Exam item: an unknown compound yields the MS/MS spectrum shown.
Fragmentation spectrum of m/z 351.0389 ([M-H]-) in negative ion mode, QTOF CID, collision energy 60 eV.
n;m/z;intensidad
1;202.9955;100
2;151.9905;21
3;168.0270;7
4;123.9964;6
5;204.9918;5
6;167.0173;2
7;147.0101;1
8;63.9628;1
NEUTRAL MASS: 352.0460
FRAGMENTS: 168.0270 C8H4F2NO-; 151.9905 C7H3ClNO-; 123.9964 C6H3ClN-
FORMULA: C13H15ClF2N2O3S
SMILES: O=C(Nc1ccc(Cl)c(S(=O)(=O)N2CCCCC2)c1)C(F)F
